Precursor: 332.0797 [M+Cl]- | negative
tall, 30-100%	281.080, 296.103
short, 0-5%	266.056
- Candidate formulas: C11H15F4N3O2 (+0.9 ppm), C11H24ClN3S2 (+0.9 ppm), C16H15N3O3 (-3.5 ppm), C10H20ClN3O5 (+3.9 ppm), C8H17ClFN7O2 (-4.5 ppm); 17 CHNOPSFCl formulas within 5 ppm
- Formula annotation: C16H15N3O3
- Assigned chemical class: Benzodiazines
- Detected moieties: phenol; methoxy; aniline nitrogen; benzene ring; pyrimidine
- Annotation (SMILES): COc1cc2ncnc(Nc3cccc(O)c3)c2cc1OC
- Any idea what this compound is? whi-p180
- Instrument: Orbitrap ID-X, MSn scans merged into one pseudo-MS2
- Collision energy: merged NCE 20/30/40/60
